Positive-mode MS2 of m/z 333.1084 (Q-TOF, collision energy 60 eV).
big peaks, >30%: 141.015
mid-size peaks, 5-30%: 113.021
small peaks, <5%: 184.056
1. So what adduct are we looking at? [M+H]+
2. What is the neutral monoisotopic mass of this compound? 332.1006
3. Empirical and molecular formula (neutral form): C14H18F2N2O3S
4. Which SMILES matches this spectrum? C1C(C)CC1S(=O)(=O)NCCNC(=O)c1c(F)cccc1F
